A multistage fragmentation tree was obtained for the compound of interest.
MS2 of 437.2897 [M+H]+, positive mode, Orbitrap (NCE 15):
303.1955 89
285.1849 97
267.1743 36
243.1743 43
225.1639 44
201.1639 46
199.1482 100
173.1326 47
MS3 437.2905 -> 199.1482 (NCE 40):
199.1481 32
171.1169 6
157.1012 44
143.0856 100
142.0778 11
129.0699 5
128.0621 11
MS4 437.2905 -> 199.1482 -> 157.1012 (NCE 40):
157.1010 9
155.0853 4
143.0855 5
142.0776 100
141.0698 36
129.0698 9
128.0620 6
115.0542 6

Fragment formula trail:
C25H41O6+ -(C10H22O6)-> C15H19+ -(C3H6)-> C12H13+
{"formula": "C25H40O6", "class": "Medium-chain hydroxy acids and derivatives", "smiles": "CCC(C)(C)C(=O)OC1CC(C)C=C2C=CC(C)C(CCC(O)CC(O)CC(=O)O)C21", "name": "Simvastatin acid"}
